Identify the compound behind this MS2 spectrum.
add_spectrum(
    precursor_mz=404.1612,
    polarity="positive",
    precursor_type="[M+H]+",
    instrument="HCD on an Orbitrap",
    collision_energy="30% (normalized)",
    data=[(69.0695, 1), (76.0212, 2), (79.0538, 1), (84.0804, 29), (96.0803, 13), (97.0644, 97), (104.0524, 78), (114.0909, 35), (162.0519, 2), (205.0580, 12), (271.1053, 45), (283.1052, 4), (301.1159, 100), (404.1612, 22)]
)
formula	C18H24F3N3O2S
smiles	O=C(NCC1(N2CCSCC2)CCOCC1)Nc1cccc(C(F)(F)F)c1
